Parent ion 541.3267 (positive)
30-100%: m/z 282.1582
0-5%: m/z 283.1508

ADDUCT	[2M+Na]+
FORMULA	C15H21N3O
FRAGMENTS	282.1582 C15H21N3NaO+
RDBE	7
INSTRUMENT	Bruker timsTOF Pro 2
COLLISION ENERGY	20 eV
CCS	238.9
